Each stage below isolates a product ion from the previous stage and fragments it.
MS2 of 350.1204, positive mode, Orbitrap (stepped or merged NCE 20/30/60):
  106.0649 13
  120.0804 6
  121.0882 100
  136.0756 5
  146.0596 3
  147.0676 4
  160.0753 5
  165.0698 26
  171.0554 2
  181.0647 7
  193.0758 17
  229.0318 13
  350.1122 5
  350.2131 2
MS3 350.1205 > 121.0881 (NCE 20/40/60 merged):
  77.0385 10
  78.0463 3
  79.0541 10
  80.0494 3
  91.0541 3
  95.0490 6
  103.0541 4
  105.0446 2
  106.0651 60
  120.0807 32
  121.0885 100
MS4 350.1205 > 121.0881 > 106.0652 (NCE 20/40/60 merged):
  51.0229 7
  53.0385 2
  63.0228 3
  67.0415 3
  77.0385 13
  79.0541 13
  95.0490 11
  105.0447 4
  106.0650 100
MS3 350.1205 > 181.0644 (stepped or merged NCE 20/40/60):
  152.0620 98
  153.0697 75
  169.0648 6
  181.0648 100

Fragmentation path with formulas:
C21H20NO2S+ -(C13H9O2S)-> C8H11N+ -(CH3)-> C7H8N+
ADDUCT: [M+H]+
FORMULA: C21H19NO2S
SMILES: Cc1cc(C)cc(NS(=O)(=O)c2ccc3c(c2)Cc2ccccc2-3)c1
